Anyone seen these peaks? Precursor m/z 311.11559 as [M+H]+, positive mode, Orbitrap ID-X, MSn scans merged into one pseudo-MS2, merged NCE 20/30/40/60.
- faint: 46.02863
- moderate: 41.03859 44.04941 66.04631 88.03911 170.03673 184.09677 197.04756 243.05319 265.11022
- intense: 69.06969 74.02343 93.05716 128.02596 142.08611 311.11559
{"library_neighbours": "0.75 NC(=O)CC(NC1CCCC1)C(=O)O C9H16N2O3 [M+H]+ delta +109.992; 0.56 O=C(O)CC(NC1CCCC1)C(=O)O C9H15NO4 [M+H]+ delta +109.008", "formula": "C15H19ClN2O3", "rdbe": "7", "smiles": "O=C(CC(NC1CCCC1)C(=O)O)Nc1cccc(Cl)c1"}
